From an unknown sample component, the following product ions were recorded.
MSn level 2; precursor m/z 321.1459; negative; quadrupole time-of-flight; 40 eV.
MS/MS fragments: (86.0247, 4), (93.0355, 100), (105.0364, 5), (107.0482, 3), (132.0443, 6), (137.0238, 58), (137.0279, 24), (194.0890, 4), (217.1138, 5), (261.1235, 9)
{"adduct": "[M-H]-", "formula": "C16H22N2O5", "groups": "carboxylic acid; amide; methoxy; tertiary amine; benzene ring; morpholine", "smiles": "COc1ccccc1C(=O)N1CCOC(CN(C)CC(=O)O)C1"}
